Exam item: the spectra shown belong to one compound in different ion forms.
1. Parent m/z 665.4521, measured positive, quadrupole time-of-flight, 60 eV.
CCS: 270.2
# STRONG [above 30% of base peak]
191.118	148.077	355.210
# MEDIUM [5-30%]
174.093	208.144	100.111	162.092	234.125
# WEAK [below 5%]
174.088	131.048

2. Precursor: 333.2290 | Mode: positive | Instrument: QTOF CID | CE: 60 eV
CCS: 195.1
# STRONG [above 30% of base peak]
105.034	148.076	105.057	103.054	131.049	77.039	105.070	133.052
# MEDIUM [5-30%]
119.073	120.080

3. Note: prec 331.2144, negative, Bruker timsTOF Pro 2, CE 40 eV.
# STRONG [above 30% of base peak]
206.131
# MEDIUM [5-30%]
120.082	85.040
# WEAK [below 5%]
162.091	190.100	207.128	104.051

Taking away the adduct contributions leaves 332.2224 from 665.4521 as [2M+H]+; 332.2217 from 333.2290 as [M+H]+; 332.2217 from 331.2144 as [M-H]-.
Elemental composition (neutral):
C18H28N4O2
Note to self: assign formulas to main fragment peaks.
from the [M-H]- precursor, 206.131 C11H16N3O-, 120.082 C8H10N-, 85.040 C3H5N2O-
Putative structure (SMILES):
c1cc(C(C)N)ccc1C(=O)NCCNC(=O)NC1CCCCC1
